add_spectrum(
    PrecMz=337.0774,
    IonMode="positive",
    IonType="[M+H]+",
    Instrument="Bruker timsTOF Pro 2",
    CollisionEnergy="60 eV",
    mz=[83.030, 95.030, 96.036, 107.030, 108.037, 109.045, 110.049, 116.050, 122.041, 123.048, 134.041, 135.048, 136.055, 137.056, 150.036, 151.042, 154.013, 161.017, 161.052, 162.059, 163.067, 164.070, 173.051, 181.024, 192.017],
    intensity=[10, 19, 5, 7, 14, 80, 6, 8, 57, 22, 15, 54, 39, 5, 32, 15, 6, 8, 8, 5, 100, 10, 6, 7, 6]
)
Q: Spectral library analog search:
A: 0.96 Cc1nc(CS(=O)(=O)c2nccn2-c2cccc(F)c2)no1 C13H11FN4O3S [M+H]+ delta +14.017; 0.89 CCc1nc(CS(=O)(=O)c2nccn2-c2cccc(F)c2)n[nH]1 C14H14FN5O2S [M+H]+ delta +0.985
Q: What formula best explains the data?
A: C14H13FN4O3S
Q: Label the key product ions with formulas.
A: 163.067 C9H8FN2+; 109.045 C7H6F+; 95.030 C6H4F+
Q: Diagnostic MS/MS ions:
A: 109.045 = fluorobenzyl
Q: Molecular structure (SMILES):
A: CCc1nc(CS(=O)(=O)c2nccn2-c2cccc(F)c2)no1
